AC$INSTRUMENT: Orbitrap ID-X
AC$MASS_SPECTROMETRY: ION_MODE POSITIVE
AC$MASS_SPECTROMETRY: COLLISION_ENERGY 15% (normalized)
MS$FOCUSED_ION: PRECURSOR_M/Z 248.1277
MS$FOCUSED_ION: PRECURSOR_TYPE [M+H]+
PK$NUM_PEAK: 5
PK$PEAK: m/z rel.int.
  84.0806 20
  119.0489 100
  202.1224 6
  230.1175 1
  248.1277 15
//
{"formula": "C14H17NO3", "smiles": "Cc1ccc(C(=O)N2CCCCC2C(=O)O)cc1", "name": "1-(4-METHYLBENZOYL)PIPERIDINE-2-CARBOXYLIC ACID"}
